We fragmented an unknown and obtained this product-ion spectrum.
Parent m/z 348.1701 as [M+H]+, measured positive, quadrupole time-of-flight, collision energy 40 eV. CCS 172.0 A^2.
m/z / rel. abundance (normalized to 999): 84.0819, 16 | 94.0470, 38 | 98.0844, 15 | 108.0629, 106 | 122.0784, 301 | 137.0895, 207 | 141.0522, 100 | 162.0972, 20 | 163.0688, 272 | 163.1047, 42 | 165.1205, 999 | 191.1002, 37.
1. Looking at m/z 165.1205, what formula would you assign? C7H15F2N2+
2. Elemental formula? C16H21F4N3O
3. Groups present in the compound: tertiary amine, urea, benzene ring, aryl fluoride
4. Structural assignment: CC(NC(=O)N1CCCN(CC(F)F)CC1)c1cccc(F)c1F
5. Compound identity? 4-(2,2-difluoroethyl)-N-[1-(2,3-difluorophenyl)ethyl]-1,4-diazepane-1-carboxamide
